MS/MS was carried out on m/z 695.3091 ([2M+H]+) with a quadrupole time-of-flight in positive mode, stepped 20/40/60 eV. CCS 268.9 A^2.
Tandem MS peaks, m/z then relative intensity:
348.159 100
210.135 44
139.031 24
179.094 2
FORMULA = C17H22ClN5O
SMILES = CNC(=O)c1nc(C2CCN(C(C)c3ccccc3Cl)CC2)n[nH]1
NAME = 3-{1-[1-(2-chlorophenyl)ethyl]piperidin-4-yl}-N-methyl-1H-1,2,4-triazole-5-carboxamide
